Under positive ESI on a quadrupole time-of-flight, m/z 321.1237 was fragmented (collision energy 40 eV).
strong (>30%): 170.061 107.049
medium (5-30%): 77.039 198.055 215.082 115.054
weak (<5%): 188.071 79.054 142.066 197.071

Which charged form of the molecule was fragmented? [M+H]+. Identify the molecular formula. C19H16N2O3. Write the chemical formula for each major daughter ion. 170.061 C11H8NO+, 107.049 C7H7O+, 77.039 C6H5+. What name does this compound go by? N-[(4-hydroxyphenyl)methyl]-4-phenoxypyridine-2-carboxamide. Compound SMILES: O=C(NCc1ccc(O)cc1)c1cc(Oc2ccccc2)ccn1.
